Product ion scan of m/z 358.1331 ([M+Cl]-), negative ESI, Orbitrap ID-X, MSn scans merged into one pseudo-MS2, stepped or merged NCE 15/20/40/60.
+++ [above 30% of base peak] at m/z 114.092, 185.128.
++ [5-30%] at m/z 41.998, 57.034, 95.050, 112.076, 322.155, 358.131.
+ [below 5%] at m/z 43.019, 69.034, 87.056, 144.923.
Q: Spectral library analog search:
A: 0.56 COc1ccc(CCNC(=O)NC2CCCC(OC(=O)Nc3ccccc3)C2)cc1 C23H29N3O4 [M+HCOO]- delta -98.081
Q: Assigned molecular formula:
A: C16H22FN3O3
Q: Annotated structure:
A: CCNC(=O)NC1CCCC(OC(=O)Nc2ccc(F)cc2)C1
